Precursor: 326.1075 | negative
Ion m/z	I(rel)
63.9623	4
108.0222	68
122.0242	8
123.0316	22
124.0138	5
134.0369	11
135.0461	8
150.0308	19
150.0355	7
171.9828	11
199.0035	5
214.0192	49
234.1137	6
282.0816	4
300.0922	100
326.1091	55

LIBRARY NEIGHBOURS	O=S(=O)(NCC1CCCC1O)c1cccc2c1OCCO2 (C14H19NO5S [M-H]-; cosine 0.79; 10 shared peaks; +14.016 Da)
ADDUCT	[M-H]-
CANDIDATE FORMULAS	C15H21NO5S (+2.2 ppm), C18H18ClN3O (+2.9 ppm), C17H18N3O2P (+3.4 ppm), C12H23Cl2N3O3 (+9.6 ppm), C13H20F3NO3S (+9.7 ppm); 48 CHNOPSFCl formulas within 10 ppm
FORMULA	C15H21NO5S
FRAGMENTS	300.0922 C13H18NO5S-; 214.0192 C8H8NO4S-; 108.0222 C6H4O2-
SMILES	O=S(=O)(NC1CCCC(CO)C1)c1cccc2c1OCCO2
NAME	N-[3-(hydroxymethyl)cyclohexyl]-2,3-dihydro-1,4-benzodioxine-5-sulfonamide
INSTRUMENT	Bruker timsTOF Pro 2
COLLISION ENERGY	40 eV
CCS	174.6
